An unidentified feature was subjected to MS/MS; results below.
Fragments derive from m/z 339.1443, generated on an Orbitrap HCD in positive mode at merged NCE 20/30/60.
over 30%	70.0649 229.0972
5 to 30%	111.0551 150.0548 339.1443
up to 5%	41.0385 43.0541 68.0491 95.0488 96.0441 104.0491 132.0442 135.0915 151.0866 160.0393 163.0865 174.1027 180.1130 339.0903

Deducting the [M+H]+ adduct from the precursor gives 339.1443 - 1.0073 = 338.1370 Da.
5 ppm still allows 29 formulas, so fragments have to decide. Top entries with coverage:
C13H19ClN8O 0.0 ppm, 100%
C12H19N8O2P +0.5 ppm, 100%
C18H18N4O3 -2.6 ppm, 100%
Candidate C18H18N4O3 preferred (-2.6 ppm, RDBE 12); candidates such as C13H19ClN8O achieve the same coverage only with more heteroatom kinds.
Product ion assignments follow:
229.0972 C13H13N2O2+, loss of C5H6N2O
180.1130 C9H14N3O+, loss of C9H5NO2
163.0865 C9H11N2O+, loss of C9H8N2O2
111.0551 C5H7N2O+, loss of C13H12N2O2
70.0649 C4H8N+, loss of C14H11N3O3; pyrrolinium (proline/pyrrolidine immonium)
Cleaved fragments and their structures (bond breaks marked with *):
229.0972 *C1CCN(C(=O)Cc2noc3ccccc23)C1
180.1130 *N1CCC(Oc2ccc(C)nn2)C1
163.0865 *CCC(C*)Oc1ccc(C)nn1
111.0551 *Oc1ccc(C)nn1
With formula C18H18N4O3, the structure that explains the spectrum is Cc1ccc(OC2CCN(C(=O)Cc3noc4ccccc34)C2)nn1.
